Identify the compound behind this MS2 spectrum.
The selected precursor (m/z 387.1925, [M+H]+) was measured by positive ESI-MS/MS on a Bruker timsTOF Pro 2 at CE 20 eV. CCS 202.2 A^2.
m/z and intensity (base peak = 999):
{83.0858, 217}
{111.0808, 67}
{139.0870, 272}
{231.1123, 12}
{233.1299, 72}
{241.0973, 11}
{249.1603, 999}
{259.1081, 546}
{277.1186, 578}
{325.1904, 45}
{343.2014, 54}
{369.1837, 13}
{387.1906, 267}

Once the [M+H]+ adduct is accounted for, M = 387.1925 - 1.0073 = 386.1852 Da.
Entry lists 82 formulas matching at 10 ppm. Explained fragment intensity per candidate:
C19H31O6P -1.6 ppm, 100%
C21H26N2O5 +2.7 ppm, 100%
C11H24F2N8O5 +3.8 ppm, 100%
On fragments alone C21H26N2O5 and C19H31O6P are a draw. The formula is C21H26N2O5 (+2.7 ppm, RDBE 10).
Given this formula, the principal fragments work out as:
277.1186 C14H17N2O4+, loss of C7H10O
259.1081 C14H15N2O3+, loss of C7H12O2
249.1603 C14H21N2O2+, loss of C7H6O3
233.1299 C13H17N2O2+, loss of C8H10O3
139.0870 C7H11N2O+, loss of C14H16O4
111.0808 C7H11O+, loss of C14H16N2O4
83.0858 C6H11+, loss of C15H16N2O5
Fragmentation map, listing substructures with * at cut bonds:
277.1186 *Nc1cc(NC(=O)C2(C(=O)O)CC=CC2)ccc1OC
249.1603 *Nc1ccc(OC)c(NC(=O)C2CCCCC2)c1
233.1299 *Nc1ccc(O*)c(NC(=O)C2CCCCC2)c1
139.0870 *Nc1ccc(OC)c(N*)c1
Candidate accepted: COc1ccc(NC(=O)C2(C(=O)O)CC=CC2)cc1NC(=O)C1CCCCC1, C21H26N2O5.
